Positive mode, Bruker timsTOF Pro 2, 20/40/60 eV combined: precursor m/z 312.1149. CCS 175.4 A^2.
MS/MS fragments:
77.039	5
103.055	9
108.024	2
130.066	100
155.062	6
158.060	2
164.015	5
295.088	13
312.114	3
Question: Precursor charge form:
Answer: [M+H]+
Question: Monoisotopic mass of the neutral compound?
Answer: 311.1070
Question: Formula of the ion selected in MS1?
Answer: C17H15FN3O2+
Question: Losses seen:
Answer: H3N (ammonia) to 295.088
Question: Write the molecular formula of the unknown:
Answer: C17H14FN3O2
Question: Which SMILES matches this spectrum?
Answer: NC(=O)c1cc(NC(=O)Cc2c[nH]c3ccccc23)ccc1F
